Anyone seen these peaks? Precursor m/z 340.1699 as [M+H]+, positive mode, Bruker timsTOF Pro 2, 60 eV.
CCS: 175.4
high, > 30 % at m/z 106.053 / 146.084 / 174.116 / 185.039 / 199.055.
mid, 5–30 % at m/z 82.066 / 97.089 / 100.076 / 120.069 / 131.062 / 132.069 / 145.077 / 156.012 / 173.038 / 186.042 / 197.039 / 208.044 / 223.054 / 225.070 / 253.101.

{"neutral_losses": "C4H9NO (morpholine) to 253.101", "formula": "C16H25N3O3S", "smiles": "CS(=O)(=O)c1ccc(N2CCC(CN3CCOCC3)CC2)nc1", "name": "4-{[1-(5-methanesulfonylpyridin-2-yl)piperidin-4-yl]methyl}morpholine"}
